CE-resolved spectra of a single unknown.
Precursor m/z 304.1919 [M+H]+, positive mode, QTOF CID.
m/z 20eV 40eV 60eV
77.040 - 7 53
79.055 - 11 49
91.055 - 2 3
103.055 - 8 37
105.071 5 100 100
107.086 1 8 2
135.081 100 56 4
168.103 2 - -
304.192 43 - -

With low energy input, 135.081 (C9H11O+) is the prominent product ion; with high energy input, 105.071 (C8H9+) is.
formula: C18H25NO3
smiles: c1cc(C)cc(CN2C(C(=O)O)CC3CCCCC32)c1OC
